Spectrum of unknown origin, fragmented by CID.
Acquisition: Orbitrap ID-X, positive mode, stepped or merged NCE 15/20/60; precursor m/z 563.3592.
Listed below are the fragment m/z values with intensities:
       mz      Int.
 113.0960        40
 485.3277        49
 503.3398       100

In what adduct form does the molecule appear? [M+H]+
Neutral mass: 562.3506
Empirical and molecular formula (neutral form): C32H50O8
What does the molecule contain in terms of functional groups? ester, ketone, alcohol, steroid-type tetracycle
SMILES: CC(=O)OC(C)(C)CCC(=O)C(C)(O)C1C(O)CC2(C)C3CC=C4C(CC(O)C(O)C4(C)C)C3(C)C(=O)CC12C
Compound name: Cucurbitacin IIa
